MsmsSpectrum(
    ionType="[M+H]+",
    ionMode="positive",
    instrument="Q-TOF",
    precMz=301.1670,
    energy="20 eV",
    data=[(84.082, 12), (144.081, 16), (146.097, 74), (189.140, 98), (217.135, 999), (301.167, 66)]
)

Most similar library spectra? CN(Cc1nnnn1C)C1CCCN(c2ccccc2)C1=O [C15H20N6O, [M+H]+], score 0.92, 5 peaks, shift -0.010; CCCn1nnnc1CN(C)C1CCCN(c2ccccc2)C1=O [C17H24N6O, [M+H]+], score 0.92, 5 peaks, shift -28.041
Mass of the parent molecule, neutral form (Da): 300.1586
From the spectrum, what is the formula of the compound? C16H20N4O2
Structure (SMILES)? Cc1nnc(CN(C)C2CCCN(c3ccccc3)C2=O)o1
